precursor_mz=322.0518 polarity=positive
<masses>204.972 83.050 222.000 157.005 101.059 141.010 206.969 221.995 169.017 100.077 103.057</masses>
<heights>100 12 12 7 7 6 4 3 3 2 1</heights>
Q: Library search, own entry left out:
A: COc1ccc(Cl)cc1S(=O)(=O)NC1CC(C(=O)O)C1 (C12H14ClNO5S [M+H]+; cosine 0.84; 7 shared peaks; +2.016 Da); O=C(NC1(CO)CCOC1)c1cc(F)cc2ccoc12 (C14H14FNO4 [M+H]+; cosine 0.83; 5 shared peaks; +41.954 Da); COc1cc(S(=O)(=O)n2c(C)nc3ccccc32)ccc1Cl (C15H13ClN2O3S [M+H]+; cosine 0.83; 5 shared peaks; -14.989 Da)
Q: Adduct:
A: [M+H]+
Q: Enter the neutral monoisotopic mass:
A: 321.0438
Q: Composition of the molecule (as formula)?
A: C12H16ClNO5S
Q: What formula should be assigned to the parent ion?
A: C12H17ClNO5S+
Q: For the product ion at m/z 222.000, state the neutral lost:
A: C5H8O2
Q: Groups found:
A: alcohol, methoxy, sulfonamide, benzene ring, aryl chloride
Q: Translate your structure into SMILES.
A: C1C(NS(=O)(=O)c2ccc(OC)c(Cl)c2)CC(O)C1O
Q: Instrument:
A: Bruker timsTOF Pro 2
Q: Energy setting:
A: 20 eV
Q: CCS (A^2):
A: 242.4
